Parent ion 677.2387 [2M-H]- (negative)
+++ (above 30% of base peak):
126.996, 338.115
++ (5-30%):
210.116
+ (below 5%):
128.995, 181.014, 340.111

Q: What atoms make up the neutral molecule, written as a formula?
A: C17H22ClNO4
Q: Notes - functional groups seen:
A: carboxylic acid, amide, benzene ring, piperidine, aryl chloride
Q: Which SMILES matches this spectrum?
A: C1C(CCC(=O)O)CCCN1C(=O)C(C)Oc1ccccc1Cl
Q: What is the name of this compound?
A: 3-{1-[2-(2-chlorophenoxy)propanoyl]piperidin-3-yl}propanoic acid
Q: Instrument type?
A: Bruker timsTOF Pro 2
Q: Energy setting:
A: 20/40/60 eV combined
Q: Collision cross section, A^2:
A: 248.2
